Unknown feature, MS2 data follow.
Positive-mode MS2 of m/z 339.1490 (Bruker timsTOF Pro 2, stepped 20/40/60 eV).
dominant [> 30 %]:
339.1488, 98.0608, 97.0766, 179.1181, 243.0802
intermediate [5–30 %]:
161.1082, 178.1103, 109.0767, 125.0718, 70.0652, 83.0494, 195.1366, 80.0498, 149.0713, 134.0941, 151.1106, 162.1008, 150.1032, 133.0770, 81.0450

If [M+H]+ is correct, the neutral compound is 339.1490 - 1.0073 = 338.1417 Da.
Of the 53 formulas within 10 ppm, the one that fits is C15H22N4O3S (+1.4 ppm, RDBE 7).
Main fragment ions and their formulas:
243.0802 C10H15N2O3S+, loss of C5H8N2
179.1181 C10H15N2O+, loss of C5H8N2O2S
178.1103 C10H14N2O+, loss of C5H9N2O2S
161.1082 C10H13N2+, loss of C5H10N2O3S
125.0718 C6H9N2O+, loss of C9H14N2O2S
109.0767 C6H9N2+, loss of C9H14N2O3S
98.0608 C5H8NO+, loss of C10H15N3O2S
97.0766 C5H9N2+, loss of C10H14N2O3S
70.0652 C4H8N+, loss of C11H15N3O3S
Proposed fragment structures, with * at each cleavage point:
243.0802 *C1OCCCC1NS(=O)(=O)CC1(C#N)CC1
179.1181 *C1CCCOC1c1cnn(CC)c1
178.1103 *C1CCCOC1c1cnn(CC)c1
125.0718 *OC(*)c1cnn(CC)c1
In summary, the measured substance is CCn1cc(C2OCCCC2NS(=O)(=O)CC2(C#N)CC2)cn1, of composition C15H22N4O3S.
